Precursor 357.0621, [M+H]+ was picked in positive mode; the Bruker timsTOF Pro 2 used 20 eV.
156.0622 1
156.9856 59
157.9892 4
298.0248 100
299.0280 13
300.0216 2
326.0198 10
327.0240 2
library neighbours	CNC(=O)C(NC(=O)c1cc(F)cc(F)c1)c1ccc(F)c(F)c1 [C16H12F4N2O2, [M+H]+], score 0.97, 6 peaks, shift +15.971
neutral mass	356.0539
candidate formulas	C17H10F2N4OS (+1.4 ppm), C9H19Cl2FN2O7 (-1.4 ppm), C16H12ClF3N2O2 (+2.5 ppm), C12H21O6PS2 (+8.7 ppm); 142 CHNOPSFCl formulas within 10 ppm
formula	C16H12ClF3N2O2
fragments	326.0198 C15H8ClF3NO2+; 298.0248 C14H8ClF3NO+; 156.9856 C7H3ClFO+
rdbe	10
name	2-[(4-chloro-2-fluorophenyl)formamido]-2-(3,4-difluorophenyl)-N-methylacetamide
smiles	CNC(=O)C(NC(=O)c1ccc(Cl)cc1F)c1ccc(F)c(F)c1
